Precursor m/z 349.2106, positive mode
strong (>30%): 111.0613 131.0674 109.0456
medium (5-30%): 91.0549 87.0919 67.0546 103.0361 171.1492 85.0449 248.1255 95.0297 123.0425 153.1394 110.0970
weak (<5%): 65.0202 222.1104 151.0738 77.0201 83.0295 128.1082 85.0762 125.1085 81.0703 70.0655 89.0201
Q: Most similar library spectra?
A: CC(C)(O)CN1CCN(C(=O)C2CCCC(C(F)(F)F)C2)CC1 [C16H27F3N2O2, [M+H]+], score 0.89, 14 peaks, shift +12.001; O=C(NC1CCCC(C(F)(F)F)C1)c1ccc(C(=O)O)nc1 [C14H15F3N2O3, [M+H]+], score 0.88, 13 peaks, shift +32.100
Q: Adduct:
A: [M+H]+
Q: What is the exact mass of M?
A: 348.2025
Q: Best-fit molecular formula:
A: C17H27F3N2O2
Q: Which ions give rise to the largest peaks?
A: 171.1492 C9H19N2O+; 131.0674 C7H9F2+; 103.0361 C5H5F2+; 87.0919 C4H11N2+; 67.0546 C5H7+
Q: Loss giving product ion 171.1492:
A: C8H9F3O
Q: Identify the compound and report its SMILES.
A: O=C(C1CCCCC1C(F)(F)F)N1CCN(C2CCCC2O)CC1
Q: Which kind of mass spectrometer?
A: Bruker timsTOF Pro 2
Q: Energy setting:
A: 60 eV
Q: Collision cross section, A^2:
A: 179.1
